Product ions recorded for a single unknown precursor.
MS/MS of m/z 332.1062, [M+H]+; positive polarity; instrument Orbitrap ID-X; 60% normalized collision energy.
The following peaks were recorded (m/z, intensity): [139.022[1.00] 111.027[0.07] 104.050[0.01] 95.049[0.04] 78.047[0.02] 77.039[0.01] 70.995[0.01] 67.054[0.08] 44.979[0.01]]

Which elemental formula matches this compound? C16H17N3O3S
SMILES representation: n1coc(C2C3CC2N(C(=O)c2sc(C)cc2C)C3)c1C(N)=O
